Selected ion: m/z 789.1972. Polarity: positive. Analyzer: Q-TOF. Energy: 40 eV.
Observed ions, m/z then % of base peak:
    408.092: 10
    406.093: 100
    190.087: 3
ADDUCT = [2M+Na]+
NEUTRAL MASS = 383.1037
FORMULA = C20H18ClN3O3
PRECURSOR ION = C40H36Cl2N6NaO6+
RDBE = 13
SMILES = CC(NC(=O)c1cc2cc(Cl)ccc2[nH]1)c1cccc(N2CCOC2=O)c1
NAME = 5-chloro-N-{1-[3-(2-oxo-1,3-oxazolidin-3-yl)phenyl]ethyl}-1H-indole-2-carboxamide
